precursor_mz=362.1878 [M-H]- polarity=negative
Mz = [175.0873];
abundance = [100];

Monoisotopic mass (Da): 363.1947. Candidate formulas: C16H30ClF4NO (-0.4 ppm), C15H25N9S (-0.8 ppm), C22H25N3O2 (+1.1 ppm); 43 CHNOPSFCl formulas within 10 ppm. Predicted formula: C22H25N3O2. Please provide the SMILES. Cc1ccccc1C1(CNC(=O)N2CCNC(=O)C2c2ccccc2)CC1. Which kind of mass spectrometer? Bruker timsTOF Pro 2. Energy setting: stepped 20/40/60 eV. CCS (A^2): 189.3.
